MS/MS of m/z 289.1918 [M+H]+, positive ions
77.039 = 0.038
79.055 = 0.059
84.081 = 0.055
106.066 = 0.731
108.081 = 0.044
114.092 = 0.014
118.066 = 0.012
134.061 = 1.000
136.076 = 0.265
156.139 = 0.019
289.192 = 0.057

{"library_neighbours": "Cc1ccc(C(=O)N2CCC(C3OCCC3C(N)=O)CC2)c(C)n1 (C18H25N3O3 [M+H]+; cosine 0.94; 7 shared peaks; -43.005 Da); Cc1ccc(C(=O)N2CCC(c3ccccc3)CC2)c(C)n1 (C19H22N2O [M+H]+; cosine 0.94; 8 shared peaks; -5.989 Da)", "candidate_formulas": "C17H24N2O2 (+2.6 ppm), C12H24F4N2O (+7.1 ppm), C12H22F2N6 (-10.0 ppm); 11 CHNOPSFCl formulas within 10 ppm", "formula": "C17H24N2O2", "fragments": "136.076 C8H10NO+, 134.061 C8H8NO+, 106.066 C7H8N+", "smiles": "C1CC(OCC2CC2)CN(C(=O)c2ccc(C)nc2C)C1", "instrument": "Bruker timsTOF Pro 2", "collision_energy": "40 eV", "ccs": "172.2"}
